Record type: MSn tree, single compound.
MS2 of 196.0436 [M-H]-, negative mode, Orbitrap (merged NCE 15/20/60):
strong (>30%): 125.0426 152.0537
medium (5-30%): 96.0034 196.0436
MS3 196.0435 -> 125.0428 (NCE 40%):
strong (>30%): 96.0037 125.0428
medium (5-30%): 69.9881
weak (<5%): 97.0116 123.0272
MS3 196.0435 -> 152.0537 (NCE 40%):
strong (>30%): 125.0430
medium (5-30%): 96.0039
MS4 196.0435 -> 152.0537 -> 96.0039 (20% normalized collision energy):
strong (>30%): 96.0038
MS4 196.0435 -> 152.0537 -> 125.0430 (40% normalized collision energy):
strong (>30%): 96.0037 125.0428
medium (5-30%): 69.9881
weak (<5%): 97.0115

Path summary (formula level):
C9H10NO2S- -(CO2)-> C8H10NS- -(C3H6N)-> C5H4S-
C9H10NO2S- -(CO2)-> C8H10NS- -(CHN)-> C7H9S-
Elemental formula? C9H11NO2S
What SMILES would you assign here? O=C(O)c1scnc1C1CCCC1
Compound: 4-cyclopentyl-1,3-thiazole-5-carboxylic acid
